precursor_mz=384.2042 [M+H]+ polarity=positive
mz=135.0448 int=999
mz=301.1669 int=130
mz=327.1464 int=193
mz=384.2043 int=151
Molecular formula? C20H25N5O3
What's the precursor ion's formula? C20H26N5O3+
Interpreted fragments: 327.1464 C17H19N4O3+, 301.1669 C16H21N4O2+, 135.0448 C8H7O2+
Substructure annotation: amide, methoxy, urea, benzene ring, piperidine, pyrazole
Candidate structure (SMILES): COc1ccc(C(=O)Nc2c[nH]nc2C2CCCN(C(=O)NC3CC3)C2)cc1
Name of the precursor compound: N-cyclopropyl-3-[4-(4-methoxybenzamido)-1H-pyrazol-3-yl]piperidine-1-carboxamide
Instrument: Bruker timsTOF Pro 2
CE: 20 eV
CCS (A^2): 193.7
